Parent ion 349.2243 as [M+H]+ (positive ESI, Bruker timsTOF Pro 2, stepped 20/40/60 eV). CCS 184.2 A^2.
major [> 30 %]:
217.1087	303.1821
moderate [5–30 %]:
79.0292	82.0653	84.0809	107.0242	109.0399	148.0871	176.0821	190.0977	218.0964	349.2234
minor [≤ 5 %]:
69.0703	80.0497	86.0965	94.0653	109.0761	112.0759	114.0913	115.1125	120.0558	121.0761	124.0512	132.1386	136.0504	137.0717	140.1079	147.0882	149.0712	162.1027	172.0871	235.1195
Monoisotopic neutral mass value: 348.2161
Which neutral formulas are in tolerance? C11H28N10OS (+0.6 ppm), C18H28N4O3 (+2.5 ppm), C16H30F2N4S (+3.2 ppm), C13H26F2N8O (-7.9 ppm); 21 CHNOPSFCl formulas within 10 ppm
Candidate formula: C18H28N4O3
Which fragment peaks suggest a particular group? 84.0809 = tetrahydropyridinium (piperidine type)
Assigned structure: CCOCC(NC(=O)C1CCN(c2oc(C)nc2C#N)CC1)C(C)C
Annotated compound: 1-(4-cyano-2-methyl-1,3-oxazol-5-yl)-N-(1-ethoxy-3-methylbutan-2-yl)piperidine-4-carboxamide
